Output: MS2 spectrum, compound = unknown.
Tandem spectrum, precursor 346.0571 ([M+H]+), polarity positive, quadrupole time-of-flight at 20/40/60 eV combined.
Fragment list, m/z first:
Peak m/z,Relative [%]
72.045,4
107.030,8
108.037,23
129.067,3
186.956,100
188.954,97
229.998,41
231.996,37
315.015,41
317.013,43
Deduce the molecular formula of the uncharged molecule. C13H17BrFN3O2
Report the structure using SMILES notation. CNC(=O)NC(=O)CCN(C)Cc1cc(Br)ccc1F
